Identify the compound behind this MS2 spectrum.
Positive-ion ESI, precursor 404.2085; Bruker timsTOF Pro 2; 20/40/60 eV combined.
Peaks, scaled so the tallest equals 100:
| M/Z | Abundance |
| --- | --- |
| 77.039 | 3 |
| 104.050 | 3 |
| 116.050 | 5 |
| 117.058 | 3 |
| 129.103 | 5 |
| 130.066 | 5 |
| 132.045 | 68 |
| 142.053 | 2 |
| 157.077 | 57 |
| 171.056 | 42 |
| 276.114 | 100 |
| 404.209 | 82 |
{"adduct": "[M+H]+", "precursor_ion": "C23H26N5O2+", "fragments": "276.114 C17H14N3O+; 171.056 C10H7N2O+; 157.077 C10H9N2+; 132.045 C8H6NO+; 116.050 C8H6N+", "diagnostic_ions": "77.039 = phenyl", "formula": "C23H25N5O2", "groups": "amide, tertiary amine, benzene ring, piperidine, pyrazole", "smiles": "NC(=O)C1CCCN(Cc2ccccc2NC(=O)c2ccn(-c3ccccc3)n2)C1"}
